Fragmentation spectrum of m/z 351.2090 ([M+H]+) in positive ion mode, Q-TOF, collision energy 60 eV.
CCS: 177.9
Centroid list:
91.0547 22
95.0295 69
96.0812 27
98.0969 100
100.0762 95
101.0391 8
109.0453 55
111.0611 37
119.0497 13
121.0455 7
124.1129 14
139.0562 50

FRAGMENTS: 139.0562 C8H8FO+; 111.0611 C7H8F+; 109.0453 C7H6F+; 100.0762 C5H10NO+; 98.0969 C6H12N+; 96.0812 C6H10N+; 95.0295 C6H4F+; 91.0547 C7H7+
FORMULA: C19H27FN2O3
RDBE: 7
SMILES: CC(Oc1cccc(F)c1)C(=O)N1CCC(CN2CCOCC2)CC1
